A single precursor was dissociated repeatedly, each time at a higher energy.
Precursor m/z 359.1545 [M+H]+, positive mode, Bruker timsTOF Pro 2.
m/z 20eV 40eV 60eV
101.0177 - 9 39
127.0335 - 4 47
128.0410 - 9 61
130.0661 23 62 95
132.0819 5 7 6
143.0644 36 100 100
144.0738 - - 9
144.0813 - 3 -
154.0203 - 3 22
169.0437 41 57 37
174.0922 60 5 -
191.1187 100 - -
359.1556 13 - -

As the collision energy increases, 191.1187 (C11H15N2O+) gives way to 143.0644 (C6H11N2S+) as the dominant ion.
{"fragments": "191.1187 C11H15N2O+; 174.0922 C11H12NO+; 169.0437 C7H9N2OS+; 154.0203 C6H6N2OS+; 143.0644 C6H11N2S+; 130.0661 C9H8N+; 128.0410 C5H8N2S+; 127.0335 C5H7N2S+", "formula": "C18H22N4O2S", "smiles": "CC(C)c1cnc(NC(=O)NC(CO)Cc2c[nH]c3ccccc23)s1", "name": "1-[1-hydroxy-3-(1H-indol-3-yl)propan-2-yl]-3-[5-(propan-2-yl)-1,3-thiazol-2-yl]urea"}
